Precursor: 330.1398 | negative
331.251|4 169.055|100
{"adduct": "[M-H]-", "candidate_formulas": "C16H21N5OS (+1.2 ppm), C11H27FN3O3PS (-7.3 ppm), C10H21ClF3N7 (-8.5 ppm); 43 CHNOPSFCl formulas within 10 ppm", "formula": "C16H21N5OS", "smiles": "C(=O)(NC)C(Cc1ccccc1)Sc1nnnn1C1CCCC1", "name": "2-[(1-cyclopentyl-1H-1,2,3,4-tetrazol-5-yl)sulfanyl]-N-methyl-3-phenylpropanamide", "instrument": "Bruker timsTOF Pro 2", "collision_energy": "stepped 20/40 eV", "ccs": "179.5"}
